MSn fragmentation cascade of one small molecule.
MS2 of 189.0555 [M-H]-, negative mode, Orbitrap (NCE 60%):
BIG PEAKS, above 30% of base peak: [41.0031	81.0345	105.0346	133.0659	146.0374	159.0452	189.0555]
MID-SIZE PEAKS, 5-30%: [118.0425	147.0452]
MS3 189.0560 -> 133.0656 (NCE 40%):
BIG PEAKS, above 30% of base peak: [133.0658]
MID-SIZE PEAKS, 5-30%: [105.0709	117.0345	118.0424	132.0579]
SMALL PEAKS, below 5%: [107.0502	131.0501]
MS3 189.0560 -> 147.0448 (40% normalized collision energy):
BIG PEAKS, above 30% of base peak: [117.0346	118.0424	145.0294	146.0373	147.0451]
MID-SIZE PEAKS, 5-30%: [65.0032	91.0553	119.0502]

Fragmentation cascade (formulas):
C11H9O3- -(C2O2)-> C9H9O-
C11H9O3- -(C2H2O)-> C9H7O2-
formula	C11H10O3
class	Isocoumarins and derivatives
smiles	Cc1cc2c(C)cc(O)cc2c(=O)o1
name	7-Hydroxy-3,5-dimethyl-1H-isochromen-1-one
